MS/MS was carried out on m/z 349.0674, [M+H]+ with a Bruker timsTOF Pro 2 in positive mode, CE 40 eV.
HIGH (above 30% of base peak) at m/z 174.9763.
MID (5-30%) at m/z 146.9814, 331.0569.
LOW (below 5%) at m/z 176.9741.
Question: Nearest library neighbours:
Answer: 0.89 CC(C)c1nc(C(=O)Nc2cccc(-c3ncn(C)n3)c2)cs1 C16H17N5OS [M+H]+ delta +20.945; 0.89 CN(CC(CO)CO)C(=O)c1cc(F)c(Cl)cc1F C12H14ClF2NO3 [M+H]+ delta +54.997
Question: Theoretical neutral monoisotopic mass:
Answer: 348.0589
Question: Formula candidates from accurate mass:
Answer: C16H11ClF2N4O (+3.4 ppm), C10H14Cl2N8O2 (-4.5 ppm), C19H9F5O (+8.0 ppm); 126 CHNOPSFCl formulas within 10 ppm
Question: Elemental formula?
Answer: C16H11ClF2N4O
Question: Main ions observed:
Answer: 331.0569 C16H10ClF2N4+, 174.9763 C7H2ClF2O+, 146.9814 C6H2ClF2+
Question: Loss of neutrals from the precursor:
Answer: H2O (water) to 331.0569
Question: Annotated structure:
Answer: Cc1n[nH]c(-c2ccccc2NC(=O)c2cc(F)c(F)cc2Cl)n1
